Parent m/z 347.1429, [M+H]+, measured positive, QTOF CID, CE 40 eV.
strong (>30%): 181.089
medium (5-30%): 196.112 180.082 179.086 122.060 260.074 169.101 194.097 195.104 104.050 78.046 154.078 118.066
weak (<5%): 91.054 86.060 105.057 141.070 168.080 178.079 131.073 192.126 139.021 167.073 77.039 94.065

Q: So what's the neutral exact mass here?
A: 346.1351
Q: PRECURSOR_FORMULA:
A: C18H23N2O3S+
Q: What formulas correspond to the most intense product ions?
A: 260.074 C14H14NO2S+, 104.050 C7H6N+, 78.046 C6H6+
Q: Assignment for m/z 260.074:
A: C14H14NO2S+
Q: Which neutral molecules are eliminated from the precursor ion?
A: C4H9NO (morpholine) to 260.074
Q: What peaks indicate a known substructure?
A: 91.054 = benzyl/tropylium
Q: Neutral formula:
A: C18H22N2O3S
Q: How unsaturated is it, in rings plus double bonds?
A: 9
Q: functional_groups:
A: tertiary amine, aniline nitrogen, sulfonamide, benzene ring, morpholine
Q: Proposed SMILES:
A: C1COCCN1Cc1cccc(NS(=O)(=O)c2cccc(C)c2)c1
